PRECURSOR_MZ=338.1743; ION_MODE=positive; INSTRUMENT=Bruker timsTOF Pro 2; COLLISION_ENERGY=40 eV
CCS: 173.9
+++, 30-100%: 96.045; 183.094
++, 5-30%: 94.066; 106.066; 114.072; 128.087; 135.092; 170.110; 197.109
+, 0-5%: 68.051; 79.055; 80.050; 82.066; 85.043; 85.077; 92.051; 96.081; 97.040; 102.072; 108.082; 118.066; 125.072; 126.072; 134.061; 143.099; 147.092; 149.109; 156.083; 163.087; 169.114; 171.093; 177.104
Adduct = [M+H]+
Formula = C14H20FN7O2
Smiles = Cc1cc(CN2CC(F)CC2CN(C)C(=O)Cn2cnnn2)on1
